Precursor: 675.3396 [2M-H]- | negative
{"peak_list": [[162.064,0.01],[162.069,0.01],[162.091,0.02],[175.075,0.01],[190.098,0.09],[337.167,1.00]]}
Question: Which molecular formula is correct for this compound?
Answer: C19H22N4O2
Question: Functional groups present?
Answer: amide, benzene ring, pyrazole, pyrimidine
Question: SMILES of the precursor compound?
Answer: c1ccc(C(C)NC(=O)CCc2c(C)nc3cc(O)nn3c2C)cc1
Question: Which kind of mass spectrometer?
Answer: Bruker timsTOF Pro 2
Question: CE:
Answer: 20/40/60 eV combined
Question: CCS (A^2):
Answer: 242.6
